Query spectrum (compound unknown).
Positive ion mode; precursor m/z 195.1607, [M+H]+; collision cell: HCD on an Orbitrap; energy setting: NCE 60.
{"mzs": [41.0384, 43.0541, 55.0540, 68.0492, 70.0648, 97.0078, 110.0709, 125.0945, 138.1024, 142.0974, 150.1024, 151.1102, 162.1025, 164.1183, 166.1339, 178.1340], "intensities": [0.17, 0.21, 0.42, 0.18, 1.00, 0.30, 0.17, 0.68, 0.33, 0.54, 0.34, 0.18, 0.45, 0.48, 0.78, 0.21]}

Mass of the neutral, [M+H]+ basis: 195.1607 - 1.0073 = 194.1534 Da
Formula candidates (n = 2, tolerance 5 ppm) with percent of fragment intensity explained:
C10H18N4 +1.4 ppm, 80%
C7H19FN4O -4.5 ppm, 6%
Second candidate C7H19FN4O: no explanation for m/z 166.1339. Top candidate C10H18N4: C9H16N3+.
Fragment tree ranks C10H18N4 first (+1.4 ppm, RDBE 4).
Interpreting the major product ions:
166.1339 C9H16N3+, loss of CH3N
164.1183 C9H14N3+, loss of CH5N
162.1025 C9H12N3+, loss of CH7N
150.1024 C8H12N3+, loss of C2H7N
125.0945 C6H11N3+, loss of C4H8N
70.0648 C4H8N+, loss of C6H11N3
55.0540 C4H7+, loss of C6H12N4
Parts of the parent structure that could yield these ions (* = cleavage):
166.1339 *C1CCc2nnc(C(C)C)n2C1
164.1183 *C1CCc2nnc(C(C)C)n2C1
162.1025 *C1CCc2nnc(C(C)C)n2C1
Record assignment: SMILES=CC(C)c1nnc2n1CC(CN)CC2; formula=C10H18N4
